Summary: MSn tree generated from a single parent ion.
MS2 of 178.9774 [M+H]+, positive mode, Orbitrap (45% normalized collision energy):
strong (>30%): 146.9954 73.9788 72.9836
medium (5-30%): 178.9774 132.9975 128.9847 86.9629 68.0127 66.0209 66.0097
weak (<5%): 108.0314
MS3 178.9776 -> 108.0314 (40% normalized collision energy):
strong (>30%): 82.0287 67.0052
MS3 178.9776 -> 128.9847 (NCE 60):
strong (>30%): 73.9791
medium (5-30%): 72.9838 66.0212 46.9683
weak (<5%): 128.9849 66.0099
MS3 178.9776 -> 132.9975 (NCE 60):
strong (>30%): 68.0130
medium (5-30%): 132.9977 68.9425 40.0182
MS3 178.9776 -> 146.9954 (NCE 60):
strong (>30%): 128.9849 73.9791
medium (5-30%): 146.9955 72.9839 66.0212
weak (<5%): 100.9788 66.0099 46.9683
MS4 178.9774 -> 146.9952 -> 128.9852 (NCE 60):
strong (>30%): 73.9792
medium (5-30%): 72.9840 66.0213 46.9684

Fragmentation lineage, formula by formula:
C5H5Cl2N2O+ -(Cl2H)-> C5H4N2O+
C5H5Cl2N2O+ -(CH3Cl)-> C4H2ClN2O+
formula: C5H4Cl2N2O
name: 3,6-dichloro-4-methoxypyridazine
smiles: COc1cc(Cl)nnc1Cl
